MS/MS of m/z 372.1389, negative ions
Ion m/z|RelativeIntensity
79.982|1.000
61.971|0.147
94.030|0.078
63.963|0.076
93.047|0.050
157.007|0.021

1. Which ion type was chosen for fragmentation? [M-H]-
2. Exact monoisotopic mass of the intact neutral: 373.1460
3. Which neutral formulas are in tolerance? C19H23N3O3S (+0.4 ppm), C12H26ClFN5O3P (+4.3 ppm), C12H20FN9O2S (+4.6 ppm); 86 CHNOPSFCl formulas within 10 ppm
4. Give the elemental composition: C19H23N3O3S
5. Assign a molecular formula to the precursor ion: C19H22N3O3S-
6. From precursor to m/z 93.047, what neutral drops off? C14H17NO3S
7. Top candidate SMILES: CC1(C)CCc2ccccc2C(NC(=O)c2ccnc(S(N)(=O)=O)c2)C1
8. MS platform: Bruker timsTOF Pro 2
9. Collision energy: 60 eV
10. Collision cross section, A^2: 196.0
